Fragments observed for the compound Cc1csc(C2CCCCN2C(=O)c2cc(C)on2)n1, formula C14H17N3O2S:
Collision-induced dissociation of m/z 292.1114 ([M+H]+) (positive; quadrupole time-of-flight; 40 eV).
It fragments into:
110.024:100 166.069:26 112.022:24 138.037:17 179.082:14 100.022:13 137.030:12 139.045:11 152.053:11 209.075:8 151.045:7 193.097:7 164.053:7 96.045:6
CCS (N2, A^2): 164.4
